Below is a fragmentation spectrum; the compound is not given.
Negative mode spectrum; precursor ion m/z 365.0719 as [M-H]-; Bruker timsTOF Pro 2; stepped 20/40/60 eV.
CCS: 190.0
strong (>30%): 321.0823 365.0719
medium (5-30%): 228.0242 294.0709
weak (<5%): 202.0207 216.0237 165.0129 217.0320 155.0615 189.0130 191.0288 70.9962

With [M-H]- as the ion type, we get M = 365.0719 + 1.0073 = 366.0792.
Taking C18H14N4O3S from the 152 candidates at 10 ppm (+1.4 ppm error, RDBE 14).
What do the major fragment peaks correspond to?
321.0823 C17H13N4OS-, loss of carbon dioxide (CO2)
228.0242 C11H6N3OS-, loss of C7H7NO2
Fragment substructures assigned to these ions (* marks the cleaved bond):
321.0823 *c1sc2nc(Cc3cnn(-c4ccccc4)c3)[nH]c(=O)c2c1C
Identified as c1ccccc1-n1cc(Cc2nc3sc(C(=O)O)c(C)c3c(=O)[nH]2)cn1 (molecular formula C18H14N4O3S).
